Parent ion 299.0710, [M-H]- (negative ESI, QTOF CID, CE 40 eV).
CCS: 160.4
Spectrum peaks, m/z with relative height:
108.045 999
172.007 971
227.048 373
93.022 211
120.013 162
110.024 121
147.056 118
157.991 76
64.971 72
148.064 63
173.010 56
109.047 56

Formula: C12H16N2O5S
Groups: carboxylic acid; methoxy; sulfonamide; pyridine
Smiles: COc1cncc(S(=O)(=O)N(CCC(=O)O)C2CC2)c1
